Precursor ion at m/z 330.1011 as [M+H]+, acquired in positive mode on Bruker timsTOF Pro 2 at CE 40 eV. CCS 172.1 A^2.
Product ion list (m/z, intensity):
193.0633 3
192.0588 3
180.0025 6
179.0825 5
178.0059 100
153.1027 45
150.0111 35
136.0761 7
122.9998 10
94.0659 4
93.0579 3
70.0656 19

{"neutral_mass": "329.0931", "diagnostic_ions": "70.0656 = pyrrolinium (proline/pyrrolidine immonium)", "formula": "C17H16ClN3O2", "smiles": "Cc1cc(C2CCCN2C(=O)c2[nH]c3ccccc3c2Cl)no1"}
